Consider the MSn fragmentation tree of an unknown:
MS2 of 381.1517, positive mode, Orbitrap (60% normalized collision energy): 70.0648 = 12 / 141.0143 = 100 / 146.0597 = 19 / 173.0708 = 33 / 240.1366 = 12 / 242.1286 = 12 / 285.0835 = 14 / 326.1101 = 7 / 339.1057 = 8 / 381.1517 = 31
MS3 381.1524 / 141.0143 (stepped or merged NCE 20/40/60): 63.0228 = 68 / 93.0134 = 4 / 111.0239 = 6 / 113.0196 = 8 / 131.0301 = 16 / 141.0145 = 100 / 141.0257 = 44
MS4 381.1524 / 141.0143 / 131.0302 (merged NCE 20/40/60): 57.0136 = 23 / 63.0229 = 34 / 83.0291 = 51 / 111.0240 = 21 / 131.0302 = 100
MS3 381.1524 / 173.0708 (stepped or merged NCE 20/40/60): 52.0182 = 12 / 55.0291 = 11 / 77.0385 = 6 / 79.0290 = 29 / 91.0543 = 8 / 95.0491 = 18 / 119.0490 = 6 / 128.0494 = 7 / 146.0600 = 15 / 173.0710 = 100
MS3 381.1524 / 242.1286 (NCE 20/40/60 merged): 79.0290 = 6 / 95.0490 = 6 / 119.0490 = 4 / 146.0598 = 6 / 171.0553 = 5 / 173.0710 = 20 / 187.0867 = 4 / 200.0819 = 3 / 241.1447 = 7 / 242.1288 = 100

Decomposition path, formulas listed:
C21H19F2N4O+, minus C14H16N4 gives C7H3F2O+
1. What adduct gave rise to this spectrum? [M+H]+
2. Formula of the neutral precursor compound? C21H18F2N4O
3. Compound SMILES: O=C(Nc1ccc(-c2ccc(N3CCCC3)nn2)cc1)c1ccc(F)cc1F
